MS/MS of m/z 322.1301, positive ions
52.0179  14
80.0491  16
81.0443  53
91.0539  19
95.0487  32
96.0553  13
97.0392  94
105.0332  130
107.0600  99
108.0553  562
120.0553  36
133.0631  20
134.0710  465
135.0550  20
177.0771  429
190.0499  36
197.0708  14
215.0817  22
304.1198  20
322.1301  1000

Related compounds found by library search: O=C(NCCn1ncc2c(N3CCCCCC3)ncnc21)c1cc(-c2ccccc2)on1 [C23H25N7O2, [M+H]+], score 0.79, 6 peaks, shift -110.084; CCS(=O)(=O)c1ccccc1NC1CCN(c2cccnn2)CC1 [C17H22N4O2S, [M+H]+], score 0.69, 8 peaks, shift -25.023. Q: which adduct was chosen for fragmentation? [M+H]+. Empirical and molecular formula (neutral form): C17H15N5O2. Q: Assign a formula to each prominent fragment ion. 177.0771 C8H9N4O+; 134.0710 C7H8N3+; 108.0553 C5H6N3+. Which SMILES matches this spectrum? c1nccnc1N1CC(NC(=O)c2cc(-c3ccccc3)on2)C1. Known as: 5-phenyl-N-[1-(pyrazin-2-yl)azetidin-3-yl]-1,2-oxazole-3-carboxamide. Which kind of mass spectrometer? Orbitrap ID-X. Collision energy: stepped or merged NCE 20/45/60.
